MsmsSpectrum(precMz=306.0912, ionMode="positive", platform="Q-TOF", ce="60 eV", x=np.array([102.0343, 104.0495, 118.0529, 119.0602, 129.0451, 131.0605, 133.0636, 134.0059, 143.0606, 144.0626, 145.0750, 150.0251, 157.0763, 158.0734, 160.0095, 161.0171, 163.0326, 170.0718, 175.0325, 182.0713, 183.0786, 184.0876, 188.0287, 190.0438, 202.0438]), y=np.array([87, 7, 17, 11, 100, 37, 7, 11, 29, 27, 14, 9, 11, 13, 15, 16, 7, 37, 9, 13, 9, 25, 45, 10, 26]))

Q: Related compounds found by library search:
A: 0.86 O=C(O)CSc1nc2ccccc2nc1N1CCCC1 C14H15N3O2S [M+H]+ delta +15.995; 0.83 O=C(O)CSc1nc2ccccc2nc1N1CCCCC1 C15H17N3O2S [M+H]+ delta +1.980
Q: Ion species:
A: [M+H]+
Q: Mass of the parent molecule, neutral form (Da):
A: 305.0834
Q: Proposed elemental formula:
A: C14H15N3O3S
Q: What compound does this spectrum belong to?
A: 2-{[3-(morpholin-4-yl)quinoxalin-2-yl]sulfanyl}acetic acid
Q: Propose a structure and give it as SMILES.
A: O=C(O)CSc1nc2ccccc2nc1N1CCOCC1
